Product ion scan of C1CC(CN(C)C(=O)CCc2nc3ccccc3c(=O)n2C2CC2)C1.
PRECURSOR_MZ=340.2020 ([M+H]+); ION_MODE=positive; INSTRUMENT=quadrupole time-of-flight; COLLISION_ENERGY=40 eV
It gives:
INTENSE, above 30% of base peak: m/z 201.0667 [C11H9N2O2+] / 241.0978 [C14H13N2O2+]
MODERATE, 5-30%: m/z 173.0718 [C10H9N2O+] / 213.1031 [C13H13N2O+]
FAINT, below 5%: m/z 170.0971 / 198.0912 [C13H12NO+]
